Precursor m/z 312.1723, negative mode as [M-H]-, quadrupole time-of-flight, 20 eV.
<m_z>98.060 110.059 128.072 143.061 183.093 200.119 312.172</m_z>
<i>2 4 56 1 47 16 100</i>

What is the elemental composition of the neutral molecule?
C18H23N3O2
Library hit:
2-(oxolan-2-yl)-N-[1-(4-phenyl-1H-imidazol-2-yl)propyl]acetamide
Suggested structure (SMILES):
CCC(NC(=O)CC1CCCO1)c1nc(-c2ccccc2)c[nH]1
